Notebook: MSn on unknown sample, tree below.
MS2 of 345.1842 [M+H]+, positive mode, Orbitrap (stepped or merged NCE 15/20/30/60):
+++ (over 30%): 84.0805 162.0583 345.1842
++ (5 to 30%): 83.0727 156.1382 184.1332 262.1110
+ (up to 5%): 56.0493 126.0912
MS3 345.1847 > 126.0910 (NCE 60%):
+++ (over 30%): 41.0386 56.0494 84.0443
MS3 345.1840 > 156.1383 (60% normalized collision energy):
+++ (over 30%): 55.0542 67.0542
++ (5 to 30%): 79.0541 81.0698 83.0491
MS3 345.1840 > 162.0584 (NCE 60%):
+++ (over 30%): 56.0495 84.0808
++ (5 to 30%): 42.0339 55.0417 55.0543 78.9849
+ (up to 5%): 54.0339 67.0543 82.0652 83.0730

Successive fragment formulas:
C16H29N2O4S+ -(C9H17NO3S)-> C7H12NO+
C16H29N2O4S+ -(C7H11NO3S)-> C9H18NO+
C16H29N2O4S+ -(C10H17NO2)-> C6H12NO2S+
1. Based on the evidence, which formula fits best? C16H28N2O4S
2. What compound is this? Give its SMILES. C1CC(C2CCN(C(=O)C3CCCCN3S(C)(=O)=O)C2)CCO1
